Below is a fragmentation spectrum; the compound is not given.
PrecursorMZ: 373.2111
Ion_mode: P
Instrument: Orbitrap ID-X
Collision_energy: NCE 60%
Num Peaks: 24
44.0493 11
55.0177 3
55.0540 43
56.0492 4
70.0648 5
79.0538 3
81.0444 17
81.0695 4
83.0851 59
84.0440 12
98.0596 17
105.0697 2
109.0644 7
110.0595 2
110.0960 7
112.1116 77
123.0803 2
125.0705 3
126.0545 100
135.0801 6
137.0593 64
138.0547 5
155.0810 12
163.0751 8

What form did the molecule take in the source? [M+H]+
What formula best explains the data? C21H28N2O4
Which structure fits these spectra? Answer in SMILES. COc1ccc2c(c1)OCCN(C(=O)C1CC(=O)N(C3CCCCC3)C1)C2
